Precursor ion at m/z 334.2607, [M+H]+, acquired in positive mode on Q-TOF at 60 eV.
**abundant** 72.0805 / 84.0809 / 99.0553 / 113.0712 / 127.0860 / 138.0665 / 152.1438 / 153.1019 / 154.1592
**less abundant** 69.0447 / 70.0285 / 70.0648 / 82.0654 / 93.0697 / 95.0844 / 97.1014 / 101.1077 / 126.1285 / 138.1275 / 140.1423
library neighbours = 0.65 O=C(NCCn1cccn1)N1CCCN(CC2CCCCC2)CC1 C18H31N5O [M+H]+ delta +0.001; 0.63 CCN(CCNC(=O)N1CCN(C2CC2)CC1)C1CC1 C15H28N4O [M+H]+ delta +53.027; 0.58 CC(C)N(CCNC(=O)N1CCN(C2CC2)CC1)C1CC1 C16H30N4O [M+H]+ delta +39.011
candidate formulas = C18H31N5O (+1.7 ppm), C16H36N3O2P (-3.3 ppm), C18H36FNOS (+9.8 ppm); 8 CHNOPSFCl formulas within 10 ppm
formula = C18H31N5O
smiles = O=C(NCCn1ccnc1)N1CCCN(CC2CCCCC2)CC1
